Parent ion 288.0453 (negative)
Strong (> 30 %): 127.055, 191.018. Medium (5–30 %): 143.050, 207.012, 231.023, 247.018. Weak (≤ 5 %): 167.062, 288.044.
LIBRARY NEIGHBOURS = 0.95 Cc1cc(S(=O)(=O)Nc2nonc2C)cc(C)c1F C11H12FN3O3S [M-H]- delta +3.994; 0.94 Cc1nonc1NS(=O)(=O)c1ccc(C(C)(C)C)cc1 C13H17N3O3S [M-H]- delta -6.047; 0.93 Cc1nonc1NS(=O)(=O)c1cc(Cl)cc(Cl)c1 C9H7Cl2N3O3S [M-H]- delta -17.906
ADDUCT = [M-H]-
FORMULA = C13H11N3O3S
FRAGMENTS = 191.018 C10H7O2S-, 127.055 C10H7-
NAME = N-(4-methyl-1,2,5-oxadiazol-3-yl)naphthalene-2-sulfonamide
SMILES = Cc1nonc1NS(=O)(=O)c1ccc2ccccc2c1
INSTRUMENT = Bruker timsTOF Pro 2
COLLISION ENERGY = stepped 20/40/60 eV
CCS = 163.8
